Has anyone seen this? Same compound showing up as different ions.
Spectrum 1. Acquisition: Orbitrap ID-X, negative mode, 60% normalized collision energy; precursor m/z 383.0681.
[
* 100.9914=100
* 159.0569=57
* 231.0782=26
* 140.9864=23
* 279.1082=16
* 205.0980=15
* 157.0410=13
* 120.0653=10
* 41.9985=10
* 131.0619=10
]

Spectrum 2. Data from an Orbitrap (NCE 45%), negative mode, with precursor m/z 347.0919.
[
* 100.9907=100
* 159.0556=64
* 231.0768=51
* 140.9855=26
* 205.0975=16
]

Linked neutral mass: 348.0987 from 383.0681 as [M+Cl]-; 348.0992 from 347.0919 as [M-H]-
Q: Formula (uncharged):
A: C16H17ClN4O3
Q: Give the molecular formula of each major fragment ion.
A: from the [M+Cl]- precursor, 205.0980 C11H13N2O2-, 159.0569 C9H7N2O-, 157.0410 C9H5N2O-, 140.9864 C5H2ClN2O-, 100.9914 C3H2ClN2-
Q: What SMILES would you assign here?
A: C(OC)C(=O)N1CCc2cc(NC(=O)Cn3cc(Cl)cn3)ccc21
